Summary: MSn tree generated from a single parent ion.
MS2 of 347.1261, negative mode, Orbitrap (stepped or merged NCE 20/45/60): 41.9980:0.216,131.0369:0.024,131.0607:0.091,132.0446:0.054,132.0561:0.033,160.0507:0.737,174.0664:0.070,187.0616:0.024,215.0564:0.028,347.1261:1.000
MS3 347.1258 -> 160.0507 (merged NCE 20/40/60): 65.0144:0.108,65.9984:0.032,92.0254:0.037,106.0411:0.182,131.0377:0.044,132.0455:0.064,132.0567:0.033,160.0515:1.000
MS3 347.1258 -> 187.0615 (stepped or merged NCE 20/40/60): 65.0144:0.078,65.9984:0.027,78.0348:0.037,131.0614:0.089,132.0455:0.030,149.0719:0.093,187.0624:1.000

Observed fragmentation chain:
C18H15N6O2- -(C10H9N3O)-> C8H6N3O-
C18H15N6O2- -(C9H8N2O)-> C9H7N4O-
- Adduct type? [M-H]-
- Give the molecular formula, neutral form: C18H16N6O2
- Structural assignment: Cn1nc(C(=O)N2CCc3nc4cc[nH]n4c(=O)c3C2)c2ccccc21
